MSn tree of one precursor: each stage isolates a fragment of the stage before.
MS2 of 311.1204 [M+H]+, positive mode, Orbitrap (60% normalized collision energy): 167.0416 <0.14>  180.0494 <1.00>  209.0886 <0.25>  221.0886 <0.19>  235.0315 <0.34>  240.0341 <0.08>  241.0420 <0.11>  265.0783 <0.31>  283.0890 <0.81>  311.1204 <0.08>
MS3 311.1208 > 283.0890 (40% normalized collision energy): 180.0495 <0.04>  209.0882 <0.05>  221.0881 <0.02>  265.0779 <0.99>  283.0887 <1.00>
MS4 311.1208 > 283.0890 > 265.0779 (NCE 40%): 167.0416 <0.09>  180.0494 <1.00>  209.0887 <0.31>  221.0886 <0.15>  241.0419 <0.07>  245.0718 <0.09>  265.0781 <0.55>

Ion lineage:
C15H17F2N2O3+ -(C2H4)-> C13H13F2N2O3+ -(H2O)-> C13H11F2N2O2+
{"formula": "C15H16F2N2O3", "smiles": "CCCNc1c(F)cc2c(=O)c(C(=O)O)cn(CC)c2c1F"}
